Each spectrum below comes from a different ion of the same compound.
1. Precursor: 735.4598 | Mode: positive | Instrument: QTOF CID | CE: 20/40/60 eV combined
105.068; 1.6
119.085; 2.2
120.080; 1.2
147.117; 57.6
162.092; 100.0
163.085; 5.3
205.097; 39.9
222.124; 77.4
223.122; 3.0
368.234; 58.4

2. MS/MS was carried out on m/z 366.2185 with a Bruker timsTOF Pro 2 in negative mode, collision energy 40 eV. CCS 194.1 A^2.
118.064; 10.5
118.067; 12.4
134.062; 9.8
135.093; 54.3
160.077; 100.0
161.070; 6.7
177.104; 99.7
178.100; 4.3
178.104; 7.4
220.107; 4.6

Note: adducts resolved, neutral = 367.2263 from 735.4598 as [2M+H]+, 367.2258 from 366.2185 as [M-H]-.
{"formula": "C22H29N3O2", "fragments": "from the [2M+H]+ precursor, 368.234 C22H30N3O2+; 222.124 C11H16N3O2+; 205.097 C11H13N2O2+; 162.092 C10H12NO+; 147.117 C11H15+", "smiles": "CC(=O)Nc1cccc(C(C)NC(=O)NC(C)c2ccc(C(C)C)cc2)c1"}
